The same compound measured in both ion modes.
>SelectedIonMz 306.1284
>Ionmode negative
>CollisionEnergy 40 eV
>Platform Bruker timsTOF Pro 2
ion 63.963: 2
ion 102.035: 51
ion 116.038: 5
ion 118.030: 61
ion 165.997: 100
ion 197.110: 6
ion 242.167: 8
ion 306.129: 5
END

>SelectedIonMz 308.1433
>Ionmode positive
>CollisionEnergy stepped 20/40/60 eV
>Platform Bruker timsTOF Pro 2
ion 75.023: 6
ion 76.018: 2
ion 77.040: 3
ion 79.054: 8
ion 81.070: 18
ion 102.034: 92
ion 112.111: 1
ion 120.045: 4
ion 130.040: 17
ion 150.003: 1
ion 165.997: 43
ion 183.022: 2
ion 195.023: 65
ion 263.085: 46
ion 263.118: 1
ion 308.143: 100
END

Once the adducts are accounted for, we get 307.1357 from 306.1284 as [M-H]-; 307.1360 from 308.1433 as [M+H]+.
FORMULA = C15H21N3O2S
FRAGMENTS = from the [M+H]+ precursor, 263.085 C13H15N2O2S+, 195.023 C8H7N2O2S+, 165.997 C7H4NO2S+, 102.034 C7H4N+, 81.070 C6H9+
SMILES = N(C)(C)C1(CNS(=O)(=O)c2ccc(C#N)cc2)CCCC1
